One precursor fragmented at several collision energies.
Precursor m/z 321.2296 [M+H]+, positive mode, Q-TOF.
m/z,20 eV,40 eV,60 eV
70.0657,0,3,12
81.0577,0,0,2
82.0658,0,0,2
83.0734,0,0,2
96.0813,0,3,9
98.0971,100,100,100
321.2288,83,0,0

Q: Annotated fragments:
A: 98.0971 C6H12N+, 70.0657 C4H8N+
Q: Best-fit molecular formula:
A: C17H28N4O2
Q: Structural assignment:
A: CC(C)c1cc(C(=O)N2CCN(C3CCCN(C)C3)CC2)no1
Q: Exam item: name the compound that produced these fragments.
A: 1-(1-methylpiperidin-3-yl)-4-[5-(propan-2-yl)-1,2-oxazole-3-carbonyl]piperazine
